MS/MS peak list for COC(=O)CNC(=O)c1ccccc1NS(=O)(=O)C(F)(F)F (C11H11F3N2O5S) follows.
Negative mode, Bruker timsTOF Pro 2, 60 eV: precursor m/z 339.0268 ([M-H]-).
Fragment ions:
145.0413	100
82.9614	59
68.9965	15
132.9579	8
92.0506	6
77.0397	3
131.0358	2
CCS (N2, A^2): 162.1
